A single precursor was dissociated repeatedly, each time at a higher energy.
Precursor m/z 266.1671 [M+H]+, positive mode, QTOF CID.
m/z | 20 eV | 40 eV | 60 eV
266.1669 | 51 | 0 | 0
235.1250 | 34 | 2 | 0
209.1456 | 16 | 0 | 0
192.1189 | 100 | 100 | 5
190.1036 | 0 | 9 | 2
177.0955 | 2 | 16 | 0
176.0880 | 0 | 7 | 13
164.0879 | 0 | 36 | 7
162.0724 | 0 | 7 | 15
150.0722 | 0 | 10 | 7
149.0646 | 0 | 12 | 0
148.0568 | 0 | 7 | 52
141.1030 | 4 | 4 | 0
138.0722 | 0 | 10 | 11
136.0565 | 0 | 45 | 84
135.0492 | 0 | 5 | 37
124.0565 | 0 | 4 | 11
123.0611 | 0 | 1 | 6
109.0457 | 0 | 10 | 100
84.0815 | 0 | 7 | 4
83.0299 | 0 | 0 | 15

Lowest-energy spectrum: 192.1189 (C12H15FN+) on top. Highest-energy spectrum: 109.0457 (C7H6F+) on top.
fragments	235.1250 C13H16FN2O+; 209.1456 C12H18FN2+; 192.1189 C12H15FN+; 177.0955 C11H12FN+; 176.0880 C11H11FN+; 164.0879 C10H11FN+; 162.0724 C10H9FN+; 150.0722 C9H9FN+
formula	C14H20FN3O
smiles	CNC(=O)NC1CCCN(c2ccc(F)cc2C)C1
